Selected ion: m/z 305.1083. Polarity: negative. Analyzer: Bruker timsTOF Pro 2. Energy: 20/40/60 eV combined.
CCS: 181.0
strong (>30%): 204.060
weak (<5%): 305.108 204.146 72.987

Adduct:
[M-H]-
Deduce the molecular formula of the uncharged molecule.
C14H18N4O2S
Neutral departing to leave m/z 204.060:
C4H7NO2
Present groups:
alcohol, urea, benzene ring
Annotated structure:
Cc1cc(C)cc(-c2nnc(NC(=O)NCCCO)s2)c1
